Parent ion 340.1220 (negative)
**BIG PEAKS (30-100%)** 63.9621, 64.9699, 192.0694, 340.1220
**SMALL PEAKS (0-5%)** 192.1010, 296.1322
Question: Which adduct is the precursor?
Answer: [M-H]-
Question: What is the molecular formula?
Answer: C16H23NO5S
Question: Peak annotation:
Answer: 296.1322 C15H22NO3S-; 192.0694 C7H14NO3S-; 64.9699 HO2S-; 63.9621 O2S-
Question: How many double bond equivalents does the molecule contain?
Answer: 6
Question: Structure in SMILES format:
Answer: O1CCCC(CN(C)S(=O)(=O)c2cc(C(=O)O)cc(C)c2C)C1
Question: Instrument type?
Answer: Orbitrap ID-X
Question: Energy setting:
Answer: merged NCE 20/30/60
